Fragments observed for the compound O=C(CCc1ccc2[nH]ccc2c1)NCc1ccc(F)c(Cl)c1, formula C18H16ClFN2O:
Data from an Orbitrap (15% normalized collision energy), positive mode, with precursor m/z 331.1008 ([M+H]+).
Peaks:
331.1004=334 "C18H17ClFN2O+";
314.0743=129 "C18H14ClFNO+";
272.0637=35;
172.0757=999 "C11H10NO+";
160.0323=282 "C7H8ClFN+";
143.0058=94 "C7H5ClF+";
130.0650=409 "C9H8N+"
